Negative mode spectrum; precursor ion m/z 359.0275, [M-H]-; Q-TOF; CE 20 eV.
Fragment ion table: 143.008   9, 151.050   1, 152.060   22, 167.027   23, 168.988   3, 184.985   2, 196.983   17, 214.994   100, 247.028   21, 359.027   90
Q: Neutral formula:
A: C14H14ClFN2O4S
Q: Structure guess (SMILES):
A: Cc1cc(NC(=O)C(C)S(=O)(=O)Cc2c(F)cccc2Cl)on1
